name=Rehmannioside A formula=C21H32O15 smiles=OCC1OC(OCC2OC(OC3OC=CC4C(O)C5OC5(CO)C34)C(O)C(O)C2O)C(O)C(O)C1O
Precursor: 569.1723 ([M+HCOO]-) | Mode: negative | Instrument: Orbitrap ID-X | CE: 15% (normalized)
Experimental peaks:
59.013 56
71.013 58
89.024 239
101.024 54
113.024 61
119.034 135
143.034 97
161.045 150
179.055 999
181.050 152
343.103 46
523.167 76
